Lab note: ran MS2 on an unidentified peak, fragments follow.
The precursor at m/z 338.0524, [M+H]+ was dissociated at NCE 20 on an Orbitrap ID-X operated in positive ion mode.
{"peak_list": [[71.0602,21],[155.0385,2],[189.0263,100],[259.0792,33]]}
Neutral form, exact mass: 337.0449. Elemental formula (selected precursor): C8H16N7O2S3+. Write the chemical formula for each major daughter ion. 259.0792 C8H15N6S2+; 189.0263 C5H9N4S2+; 71.0602 C3H7N2+. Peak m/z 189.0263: C5H9N4S2+. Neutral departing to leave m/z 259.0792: HNO2S. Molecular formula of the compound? C8H15N7O2S3. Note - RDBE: 5. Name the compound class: Thiazoles. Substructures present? sulfonamide, guanidine, thioether, thiazole. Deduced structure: NC(N)=Nc1nc(CSCCC(N)=NS(N)(=O)=O)cs1. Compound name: famotidine.
